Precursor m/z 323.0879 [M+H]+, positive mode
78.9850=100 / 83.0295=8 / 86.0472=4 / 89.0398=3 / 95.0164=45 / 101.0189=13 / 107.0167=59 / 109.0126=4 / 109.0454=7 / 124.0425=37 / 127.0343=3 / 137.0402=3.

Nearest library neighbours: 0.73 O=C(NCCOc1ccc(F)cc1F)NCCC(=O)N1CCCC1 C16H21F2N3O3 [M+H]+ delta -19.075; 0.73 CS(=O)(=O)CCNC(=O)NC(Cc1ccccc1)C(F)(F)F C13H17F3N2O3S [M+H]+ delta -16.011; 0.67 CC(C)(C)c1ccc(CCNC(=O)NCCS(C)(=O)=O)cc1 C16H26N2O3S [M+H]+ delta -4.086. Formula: C12H16F2N2O4S. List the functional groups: sulfone, urea, benzene ring, aryl fluoride. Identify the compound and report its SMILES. CS(=O)(=O)CCNC(=O)NCCOc1ccc(F)cc1F. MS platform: Bruker timsTOF Pro 2. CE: 60 eV. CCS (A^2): 166.4.
